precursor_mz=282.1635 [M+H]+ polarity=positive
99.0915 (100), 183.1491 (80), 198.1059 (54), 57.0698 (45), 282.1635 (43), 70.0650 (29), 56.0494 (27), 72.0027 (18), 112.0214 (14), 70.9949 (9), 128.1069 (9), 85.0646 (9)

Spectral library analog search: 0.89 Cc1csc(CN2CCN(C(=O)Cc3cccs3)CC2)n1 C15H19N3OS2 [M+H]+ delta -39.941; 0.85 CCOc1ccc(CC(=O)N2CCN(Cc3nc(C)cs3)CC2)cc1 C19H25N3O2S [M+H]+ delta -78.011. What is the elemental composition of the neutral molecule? C14H23N3OS. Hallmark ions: 57.0698 = butyl cation. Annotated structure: CCCCC(=O)N1CCN(Cc2nc(C)cs2)CC1. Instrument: Orbitrap ID-X, MSn scans merged into one pseudo-MS2. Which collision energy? merged NCE 20/30/40/60.
